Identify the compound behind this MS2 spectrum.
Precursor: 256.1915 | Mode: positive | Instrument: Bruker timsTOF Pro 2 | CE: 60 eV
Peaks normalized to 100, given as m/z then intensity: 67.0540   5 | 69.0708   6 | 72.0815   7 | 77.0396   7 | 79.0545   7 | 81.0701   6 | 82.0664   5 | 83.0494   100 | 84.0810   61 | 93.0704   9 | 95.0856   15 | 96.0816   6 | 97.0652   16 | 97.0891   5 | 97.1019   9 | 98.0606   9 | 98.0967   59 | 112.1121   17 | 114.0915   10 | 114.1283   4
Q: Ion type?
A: [M+H]+
Q: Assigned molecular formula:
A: C14H25NO3
Q: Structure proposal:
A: CC(C)C1CCCN1C(=O)CC(C)(C)CC(=O)O
Q: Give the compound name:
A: 3,3-dimethyl-5-oxo-5-[2-(propan-2-yl)pyrrolidin-1-yl]pentanoic acid
